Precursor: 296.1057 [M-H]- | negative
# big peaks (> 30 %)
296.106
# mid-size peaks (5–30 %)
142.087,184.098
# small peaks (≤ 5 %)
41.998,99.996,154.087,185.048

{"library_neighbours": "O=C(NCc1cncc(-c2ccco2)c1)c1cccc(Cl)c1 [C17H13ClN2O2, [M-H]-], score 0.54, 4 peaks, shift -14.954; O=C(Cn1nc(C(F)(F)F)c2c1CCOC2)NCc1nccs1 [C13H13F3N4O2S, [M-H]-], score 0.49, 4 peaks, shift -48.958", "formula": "C15H20ClNO3", "fragments": "184.098 C9H14NO3-, 142.087 C7H12NO2-", "groups": "carboxylic acid; alcohol; tertiary amine; benzene ring; piperidine; aryl chloride", "smiles": "c1c(Cl)cccc1C(O)CN1CCC(CC(=O)O)CC1", "instrument": "Orbitrap ID-X, MSn scans merged into one pseudo-MS2", "collision_energy": "NCE 20/40/45/60 merged"}
